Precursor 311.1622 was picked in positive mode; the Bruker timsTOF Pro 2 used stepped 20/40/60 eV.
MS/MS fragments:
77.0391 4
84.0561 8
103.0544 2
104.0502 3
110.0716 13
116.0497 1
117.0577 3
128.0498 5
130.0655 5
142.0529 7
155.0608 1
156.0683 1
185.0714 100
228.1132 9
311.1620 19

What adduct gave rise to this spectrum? [M+H]+. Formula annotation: C16H18N6O. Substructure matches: amide, benzene ring, pyrazole. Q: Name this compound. 4-methyl-N-[1-(4-methyl-4H-1,2,4-triazol-3-yl)ethyl]-1-phenyl-1H-pyrazole-3-carboxamide. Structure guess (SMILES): Cc1cn(-c2ccccc2)nc1C(=O)NC(C)c1nncn1C.
